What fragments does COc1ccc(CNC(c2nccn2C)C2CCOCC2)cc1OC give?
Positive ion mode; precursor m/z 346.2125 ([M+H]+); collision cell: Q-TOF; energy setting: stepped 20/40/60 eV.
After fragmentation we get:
strong (> 30 %): 151.0763 [C9H11O2+] 179.1188 [C10H15N2O+]. medium (5–30 %): 83.0610 [C4H7N2+] 107.0501 [C7H7O+] 149.1083 [C9H13N2+] 161.1082 [C10H13N2+] 346.2133 [C19H28N3O3+]. weak (≤ 5 %): 91.0547 [C7H7+] 95.0610 [C5H7N2+] 96.0690 [C5H8N2+] 133.0771 [C8H9N2+] 134.0851 [C8H10N2+] 135.0448 [C8H7O2+] 147.0928 [C9H11N2+].
